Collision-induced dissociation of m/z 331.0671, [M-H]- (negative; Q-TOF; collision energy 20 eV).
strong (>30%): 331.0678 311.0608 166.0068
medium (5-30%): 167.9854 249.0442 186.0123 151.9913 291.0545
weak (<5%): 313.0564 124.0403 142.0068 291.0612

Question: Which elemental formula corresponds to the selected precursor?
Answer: C14H14ClF2N2O3-
Question: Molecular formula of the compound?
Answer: C14H15ClF2N2O3
Question: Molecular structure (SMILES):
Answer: O=C1CCCC(C(=O)Nc2ccc(Cl)cc2OCC(F)F)N1
Question: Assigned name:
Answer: (2R)-N-[4-chloro-2-(2,2-difluoroethoxy)phenyl]-6-oxopiperidine-2-carboxamide
